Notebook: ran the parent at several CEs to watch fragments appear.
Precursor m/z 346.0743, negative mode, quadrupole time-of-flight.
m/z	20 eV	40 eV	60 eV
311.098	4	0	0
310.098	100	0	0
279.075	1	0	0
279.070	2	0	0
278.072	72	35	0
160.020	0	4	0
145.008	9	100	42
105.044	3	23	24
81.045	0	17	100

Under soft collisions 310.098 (C12H16N5O3S-) leads; under hard collisions 81.045 (C4H5N2-) leads.
{"adduct": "[M+Cl]-", "fragments": "310.098 C12H16N5O3S-, 278.072 C11H12N5O2S-, 145.008 C4H5N2O2S-, 81.045 C4H5N2-", "formula": "C12H17N5O3S", "smiles": "COC1CC(c2ncc[nH]2)N(S(=O)(=O)c2cnn(C)c2)C1"}
